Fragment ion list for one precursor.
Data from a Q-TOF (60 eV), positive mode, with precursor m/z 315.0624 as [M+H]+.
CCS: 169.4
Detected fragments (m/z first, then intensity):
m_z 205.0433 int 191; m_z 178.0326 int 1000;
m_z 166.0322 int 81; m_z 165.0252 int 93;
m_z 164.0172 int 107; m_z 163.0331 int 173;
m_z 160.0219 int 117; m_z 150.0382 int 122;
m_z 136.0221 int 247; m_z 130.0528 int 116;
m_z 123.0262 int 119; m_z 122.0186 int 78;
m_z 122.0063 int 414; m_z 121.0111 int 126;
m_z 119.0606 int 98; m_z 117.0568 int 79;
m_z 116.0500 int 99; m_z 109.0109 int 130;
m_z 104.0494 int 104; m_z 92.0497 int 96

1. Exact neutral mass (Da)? 314.0548
2. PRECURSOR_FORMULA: C16H15N2OS2+
3. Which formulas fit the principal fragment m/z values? 205.0433 C10H9N2OS+, 163.0331 C8H7N2S+, 123.0262 C7H7S+, 122.0186 C7H6S+, 121.0111 C7H5S+, 109.0109 C6H5S+
4. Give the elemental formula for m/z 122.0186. C7H6S+
5. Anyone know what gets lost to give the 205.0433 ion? C6H6S
6. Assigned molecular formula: C16H14N2OS2
7. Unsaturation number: 11
8. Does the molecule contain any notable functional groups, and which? thioether, benzene ring, thiophene, pyrimidine
9. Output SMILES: O=c1[nH]c(CSc2ccccc2)nc2sc3c(c12)CCC3
